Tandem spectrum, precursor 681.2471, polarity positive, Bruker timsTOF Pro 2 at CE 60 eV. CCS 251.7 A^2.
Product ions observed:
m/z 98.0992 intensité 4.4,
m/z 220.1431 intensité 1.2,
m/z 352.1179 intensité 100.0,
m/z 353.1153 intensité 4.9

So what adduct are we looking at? [2M+Na]+. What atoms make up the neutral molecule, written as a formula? C16H16FN5O2. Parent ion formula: C32H32F2N10NaO4+. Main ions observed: 352.1179 C16H16FN5NaO2+. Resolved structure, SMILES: CC(=O)NC1(c2nc(C)no2)CCN(c2ccc(F)cc2C#N)C1.
